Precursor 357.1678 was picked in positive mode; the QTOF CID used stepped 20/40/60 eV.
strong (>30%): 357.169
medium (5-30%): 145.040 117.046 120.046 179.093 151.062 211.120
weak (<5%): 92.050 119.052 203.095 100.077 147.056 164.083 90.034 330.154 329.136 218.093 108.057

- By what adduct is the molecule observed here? [M+H]+
- What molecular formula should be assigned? C17H20N6O3
- Rings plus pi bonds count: 11
- Structure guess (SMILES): c1c(C(=O)N2CC(OC)CC2c2n[nH]c(=O)n2CC)ccc2cncn12
